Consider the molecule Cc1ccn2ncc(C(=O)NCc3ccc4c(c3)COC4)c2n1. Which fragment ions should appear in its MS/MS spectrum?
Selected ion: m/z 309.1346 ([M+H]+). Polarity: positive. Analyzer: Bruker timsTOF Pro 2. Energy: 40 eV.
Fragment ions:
105.0453 / 33; 105.0706 / 132 = C8H9+; 132.0562 / 52 = C7H6N3+; 133.0653 / 39 = C9H9O+; 160.0515 / 1000 = C8H6N3O+
Collision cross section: 178.2
